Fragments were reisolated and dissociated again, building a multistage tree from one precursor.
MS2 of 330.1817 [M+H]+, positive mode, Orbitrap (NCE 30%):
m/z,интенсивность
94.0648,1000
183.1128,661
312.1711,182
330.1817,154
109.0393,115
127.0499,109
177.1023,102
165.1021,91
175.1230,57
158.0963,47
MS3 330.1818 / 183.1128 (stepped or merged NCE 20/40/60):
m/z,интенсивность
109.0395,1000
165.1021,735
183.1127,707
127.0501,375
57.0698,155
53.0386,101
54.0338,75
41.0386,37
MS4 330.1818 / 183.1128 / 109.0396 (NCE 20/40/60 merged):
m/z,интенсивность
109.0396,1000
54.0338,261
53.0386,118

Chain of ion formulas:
C18H24N3O3+, minus C9H9NO gives C9H15N2O2+, minus C4H10O gives C5H5N2O+
Q: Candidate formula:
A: C18H23N3O3
Q: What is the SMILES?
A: C(c1ccncc1)C1(O)CCN(C(=O)Cc2c(C)noc2C)CC1
